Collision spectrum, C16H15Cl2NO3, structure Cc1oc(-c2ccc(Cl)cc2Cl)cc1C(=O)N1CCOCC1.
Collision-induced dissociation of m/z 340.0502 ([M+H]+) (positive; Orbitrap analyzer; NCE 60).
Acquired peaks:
42.0337:46[C2H4N+] 43.0177:108[C2H3O+] 70.0285:273[C3H4NO+] 114.0545:40[C5H8NO2+] 162.0229:296[C10H7Cl+] 182.9760:999[C9H5Cl2+] 189.0212:35 196.9917:522[C10H7Cl2+] 224.9868:793[C11H7Cl2O+] 233.0947:96 252.9814:320[C12H7Cl2O2+]
